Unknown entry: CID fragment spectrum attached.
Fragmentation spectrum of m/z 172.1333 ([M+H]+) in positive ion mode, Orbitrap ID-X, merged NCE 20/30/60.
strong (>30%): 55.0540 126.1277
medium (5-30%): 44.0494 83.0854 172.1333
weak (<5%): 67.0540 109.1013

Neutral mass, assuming [M+H]+: 172.1333 - 1.0073 = 171.1260 Da.
One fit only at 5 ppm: C9H17NO2 (error +0.6 ppm, ring plus double bond equivalents 2).
Peak-by-peak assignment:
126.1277 C8H16N+, loss of formic acid (or H2O + CO) (CH2O2)
109.1013 C8H13+, loss of CH5NO2
83.0854 C6H11+, loss of C3H7NO2
55.0540 C4H7+, loss of C5H11NO2
44.0494 C2H6N+, loss of C7H12O2
Substructures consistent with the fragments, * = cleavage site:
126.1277 *C(N)CC1CCCCC1
109.1013 *C(*)CC1CCCCC1
83.0854 *C1CCCCC1
We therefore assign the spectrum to NC(CC1CCCCC1)C(=O)O, a compound of formula C9H17NO2.
Which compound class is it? Carboxylic acids and derivatives
